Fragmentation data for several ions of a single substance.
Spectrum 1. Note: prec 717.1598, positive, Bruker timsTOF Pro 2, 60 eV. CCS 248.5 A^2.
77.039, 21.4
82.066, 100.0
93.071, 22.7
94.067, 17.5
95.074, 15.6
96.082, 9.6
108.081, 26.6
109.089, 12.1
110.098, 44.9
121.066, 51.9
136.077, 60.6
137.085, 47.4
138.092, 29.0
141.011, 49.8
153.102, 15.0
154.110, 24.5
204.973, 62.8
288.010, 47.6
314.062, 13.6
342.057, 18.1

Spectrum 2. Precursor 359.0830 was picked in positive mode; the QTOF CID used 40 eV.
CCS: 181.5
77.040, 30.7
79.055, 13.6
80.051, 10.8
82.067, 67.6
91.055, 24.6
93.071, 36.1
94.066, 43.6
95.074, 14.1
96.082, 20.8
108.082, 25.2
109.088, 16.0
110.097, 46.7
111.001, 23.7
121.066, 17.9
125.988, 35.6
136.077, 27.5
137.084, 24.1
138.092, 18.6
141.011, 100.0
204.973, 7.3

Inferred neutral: 358.0763 from 717.1598 as [2M+H]+, 358.0757 from 359.0830 as [M+H]+
Which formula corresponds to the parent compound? C15H19ClN2O4S. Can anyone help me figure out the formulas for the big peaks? from the [M+H]+ precursor, 141.011 C5H5N2OS+, 110.097 C7H12N+, 94.066 C6H8N+, 93.071 C7H9+, 82.067 C5H8N+. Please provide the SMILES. C1CC(NS(=O)(=O)c2cc(OC)ccc2Cl)C(C2CC2)NC1=O.
